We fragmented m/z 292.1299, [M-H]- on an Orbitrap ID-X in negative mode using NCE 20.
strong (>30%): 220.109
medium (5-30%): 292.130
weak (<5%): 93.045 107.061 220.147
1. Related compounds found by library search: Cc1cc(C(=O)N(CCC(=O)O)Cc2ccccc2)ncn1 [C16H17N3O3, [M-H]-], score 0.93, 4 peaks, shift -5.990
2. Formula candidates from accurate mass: C12H21F2N3OS (-0.6 ppm), C14H19N3O4 (-1.3 ppm), C8H20N7O3P (+2.2 ppm); 8 CHNOPSFCl formulas within 5 ppm
3. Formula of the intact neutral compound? C14H19N3O4
4. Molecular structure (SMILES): Cc1cc(C(=O)N(CCC(=O)O)CC2CCCO2)ncn1
